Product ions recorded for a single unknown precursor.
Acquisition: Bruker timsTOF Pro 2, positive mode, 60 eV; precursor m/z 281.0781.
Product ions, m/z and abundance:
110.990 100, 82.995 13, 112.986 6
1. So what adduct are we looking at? [M+H]+
2. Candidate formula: C13H16N2OS2
3. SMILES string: c1ccsc1C(=O)NCC(c1cccs1)N(C)C
4. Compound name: N-[2-(dimethylamino)-2-(thiophen-2-yl)ethyl]thiophene-2-carboxamide
